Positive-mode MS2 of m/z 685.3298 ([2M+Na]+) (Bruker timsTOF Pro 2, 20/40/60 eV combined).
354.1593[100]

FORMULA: C18H22FN3O2
